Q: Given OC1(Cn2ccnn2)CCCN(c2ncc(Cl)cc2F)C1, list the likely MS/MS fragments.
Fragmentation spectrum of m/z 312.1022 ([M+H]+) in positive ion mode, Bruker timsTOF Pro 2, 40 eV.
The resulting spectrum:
77.0393  7%
79.0547  6%
94.0657  4%
129.9860  13%
147.0123  19%
156.9969  11%
159.0124  48%
171.0130  5%
173.0280  15%
183.0150  7%
184.0200  4%
185.0283  38%
197.0282  28%
205.0533  15%
209.0280  12%
210.0363  14%
211.0435  9%
213.0594  17%
225.0597  100%
243.0699  4%
